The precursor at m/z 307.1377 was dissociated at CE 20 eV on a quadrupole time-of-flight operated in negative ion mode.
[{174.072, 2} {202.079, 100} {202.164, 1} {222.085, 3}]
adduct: [M-H]-
formula: C15H18F2N4O
precursor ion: C15H17F2N4O-
smiles: Fc1ccc(F)c(Cn2ncc(C)c2NC(=O)NC(C)C)c1
name: 1-{1-[(2,5-difluorophenyl)methyl]-4-methyl-1H-pyrazol-5-yl}-3-(propan-2-yl)urea
